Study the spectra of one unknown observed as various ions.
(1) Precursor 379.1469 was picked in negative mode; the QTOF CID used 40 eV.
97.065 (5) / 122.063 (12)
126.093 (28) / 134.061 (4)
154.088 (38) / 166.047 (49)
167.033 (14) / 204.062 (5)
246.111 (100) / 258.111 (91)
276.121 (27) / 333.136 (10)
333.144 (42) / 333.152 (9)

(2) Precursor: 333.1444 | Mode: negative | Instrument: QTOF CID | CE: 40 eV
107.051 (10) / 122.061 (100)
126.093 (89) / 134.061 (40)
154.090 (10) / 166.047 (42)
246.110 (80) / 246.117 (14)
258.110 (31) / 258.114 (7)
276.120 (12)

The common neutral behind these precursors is 334.1487 from 379.1469 as [M+HCOO]-; 334.1517 from 333.1444 as [M-H]-.
FORMULA	C15H21F3N2O3
FRAGMENTS	from the [M-H]- precursor, 276.120 C13H17F3NO2-; 258.110 C13H15F3NO-; 134.061 C8H8NO-; 126.093 C7H12NO-; 122.061 C7H8NO-
SMILES	CNC(=O)C12CCOCC1CN(C(=O)C1(C(F)(F)F)CCC1)C2
